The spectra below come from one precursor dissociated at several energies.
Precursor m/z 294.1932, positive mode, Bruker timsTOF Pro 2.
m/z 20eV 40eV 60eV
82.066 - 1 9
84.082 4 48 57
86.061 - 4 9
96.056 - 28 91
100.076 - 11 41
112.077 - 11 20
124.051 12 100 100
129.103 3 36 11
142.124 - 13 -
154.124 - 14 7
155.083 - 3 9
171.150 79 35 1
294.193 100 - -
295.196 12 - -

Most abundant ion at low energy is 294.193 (C14H24N5O2+); at high energy it is 124.051 (C5H6N3O+).
adduct	[M+H]+
fragments	171.150 C9H19N2O+; 154.124 C9H16NO+; 142.124 C8H16NO+; 129.103 C6H13N2O+; 124.051 C5H6N3O+; 112.077 C6H10NO+; 100.076 C5H10NO+; 96.056 C4H6N3+
formula	C14H23N5O2
smiles	Cc1n[nH]c(CC(=O)N2CC(C)C(N3CCOCC3)C2)n1
